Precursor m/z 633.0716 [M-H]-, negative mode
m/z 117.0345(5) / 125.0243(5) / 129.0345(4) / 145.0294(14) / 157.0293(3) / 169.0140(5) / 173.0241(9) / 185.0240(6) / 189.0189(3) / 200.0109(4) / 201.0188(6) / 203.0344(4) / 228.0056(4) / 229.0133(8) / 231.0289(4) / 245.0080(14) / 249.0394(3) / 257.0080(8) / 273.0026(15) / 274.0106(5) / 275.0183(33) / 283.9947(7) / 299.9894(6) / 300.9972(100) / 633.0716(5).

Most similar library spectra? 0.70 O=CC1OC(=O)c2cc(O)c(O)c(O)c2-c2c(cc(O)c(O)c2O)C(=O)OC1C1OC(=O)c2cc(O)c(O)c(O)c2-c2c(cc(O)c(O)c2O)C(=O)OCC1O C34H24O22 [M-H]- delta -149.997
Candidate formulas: C19H25F2N4O14PS (-0.8 ppm), C28H18Cl2F2N10S (+1.1 ppm), C18H23N10O10PS2 (+1.8 ppm), C27H22O18 (-2.7 ppm), C21H28Cl2N2O16 (-4.3 ppm); 653 CHNOPSFCl formulas within 5 ppm
MolecularFormula: C27H22O18
Predicted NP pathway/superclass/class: Shikimates and Phenylpropanoids / Phenolic acids (C6-C1)
What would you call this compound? Corilagin
Annotated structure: O=C(OC1OC2COC(=O)c3cc(O)c(O)c(O)c3-c3c(cc(O)c(O)c3O)C(=O)OC(C2O)C1O)c1cc(O)c(O)c(O)c1
Isolated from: Geranium thunbergii, Punica granatum, Phyllanthus urinaria and others
Instrument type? Orbitrap ID-X, MSn scans merged into one pseudo-MS2
CE: merged NCE 20/40/45/60
